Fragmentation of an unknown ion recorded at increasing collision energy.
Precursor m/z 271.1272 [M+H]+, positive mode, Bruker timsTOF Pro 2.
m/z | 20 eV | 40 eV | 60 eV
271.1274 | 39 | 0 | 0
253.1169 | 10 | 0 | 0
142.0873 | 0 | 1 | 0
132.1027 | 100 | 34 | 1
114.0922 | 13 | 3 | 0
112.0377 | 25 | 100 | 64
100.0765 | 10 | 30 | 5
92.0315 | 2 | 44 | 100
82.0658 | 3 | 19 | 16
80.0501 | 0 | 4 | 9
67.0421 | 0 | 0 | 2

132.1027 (C6H14NO2+) rules the low-energy spectrum, and 92.0315 (C3H4F2N+) rules the high-energy one.
Q: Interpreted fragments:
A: 132.1027 C6H14NO2+; 114.0922 C6H12NO+; 112.0377 C3H5F3N+; 100.0765 C5H10NO+; 92.0315 C3H4F2N+; 82.0658 C5H8N+
Q: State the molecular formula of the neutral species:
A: C10H17F3N2O3
Q: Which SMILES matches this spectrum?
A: COC1CC(CO)N(C(=O)CNCC(F)(F)F)C1
Q: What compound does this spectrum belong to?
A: 1-[(2S,4R)-2-(hydroxymethyl)-4-methoxypyrrolidin-1-yl]-2-[(2,2,2-trifluoroethyl)amino]ethan-1-one
